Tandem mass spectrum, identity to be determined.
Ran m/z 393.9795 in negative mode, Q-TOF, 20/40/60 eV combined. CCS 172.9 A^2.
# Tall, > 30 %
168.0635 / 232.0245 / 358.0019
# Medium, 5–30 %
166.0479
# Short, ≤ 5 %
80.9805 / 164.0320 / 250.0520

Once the [M+Cl]- adduct is accounted for, M = 393.9795 - 34.9694 = 359.0101 Da.
Of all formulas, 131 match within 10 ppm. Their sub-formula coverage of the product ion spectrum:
C11H8Cl2FN7O2 +0.1 ppm, 100%
C14H11F2NO4S2 +1.0 ppm, 100%
C10H15Cl2N3O5S -2.4 ppm, 100%
C11H10ClN5O5S +2.7 ppm, 100%
Candidates C14H11F2NO4S2 and C11H8Cl2FN7O2 explain the spectrum equally; C14H11F2NO4S2 is correct (+1.0 ppm, RDBE 9).
Breaking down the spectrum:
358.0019 C14H10F2NO4S2-, loss of hydrogen chloride (ClH)
232.0245 C9H8F2NO2S-, loss of C5H3ClO2S
168.0635 C9H8F2N-, loss of C5H3ClO4S2
166.0479 C9H6F2N-, loss of C5H5ClO4S2
Annotation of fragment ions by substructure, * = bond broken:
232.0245 *S(=O)(=O)N1CCCc2c(F)cc(F)cc21
168.0635 *N1CCCc2c(F)cc(F)cc21
166.0479 *N1CCCc2c(F)cc(F)cc21
What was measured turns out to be O=C(O)c1csc(S(=O)(=O)N2CCCc3c(F)cc(F)cc32)c1, i.e. C14H11F2NO4S2.
